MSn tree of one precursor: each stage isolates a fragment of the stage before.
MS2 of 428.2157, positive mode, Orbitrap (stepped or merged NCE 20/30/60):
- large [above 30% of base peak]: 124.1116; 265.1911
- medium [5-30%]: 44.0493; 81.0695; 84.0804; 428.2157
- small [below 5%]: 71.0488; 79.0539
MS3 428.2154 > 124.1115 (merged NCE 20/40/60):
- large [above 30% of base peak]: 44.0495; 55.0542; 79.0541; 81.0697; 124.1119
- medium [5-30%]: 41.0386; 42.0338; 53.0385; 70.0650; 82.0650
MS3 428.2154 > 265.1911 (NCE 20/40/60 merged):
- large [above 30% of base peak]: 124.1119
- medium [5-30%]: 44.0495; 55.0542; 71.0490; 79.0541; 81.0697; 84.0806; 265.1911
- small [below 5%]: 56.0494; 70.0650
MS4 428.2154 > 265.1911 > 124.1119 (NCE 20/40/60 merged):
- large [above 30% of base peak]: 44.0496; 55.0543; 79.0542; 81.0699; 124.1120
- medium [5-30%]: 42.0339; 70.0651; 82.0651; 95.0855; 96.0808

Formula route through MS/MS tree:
C21H29F3N3O3+ -(C13H15F3N2O3)-> C8H14N+
C21H29F3N3O3+ -(C6H4F3NO)-> C15H25N2O2+ -(C7H11NO2)-> C8H14N+
Adduct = [M+H]+
Formula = C21H28F3N3O3
Smiles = O=C(C1CCCO1)N1CCC(N2CCC(Oc3ccc(C(F)(F)F)cn3)CC2)CC1
